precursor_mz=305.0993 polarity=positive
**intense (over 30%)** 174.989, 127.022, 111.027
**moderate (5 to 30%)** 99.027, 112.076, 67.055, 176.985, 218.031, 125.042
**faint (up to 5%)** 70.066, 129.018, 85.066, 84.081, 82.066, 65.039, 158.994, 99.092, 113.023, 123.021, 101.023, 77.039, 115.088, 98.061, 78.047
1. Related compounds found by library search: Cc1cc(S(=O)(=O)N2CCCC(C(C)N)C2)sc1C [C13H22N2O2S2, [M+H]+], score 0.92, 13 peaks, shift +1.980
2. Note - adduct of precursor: [M+H]+
3. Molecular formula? C12H20N2O3S2
4. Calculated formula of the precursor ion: C12H21N2O3S2+
5. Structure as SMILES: Cc1cc(S(=O)(=O)N2CCOC(C(C)N)C2)sc1C
6. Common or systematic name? 1-{4-[(4,5-dimethylthiophen-2-yl)sulfonyl]morpholin-2-yl}ethan-1-amine
7. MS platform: Bruker timsTOF Pro 2
8. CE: 40 eV
9. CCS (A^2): 167.8
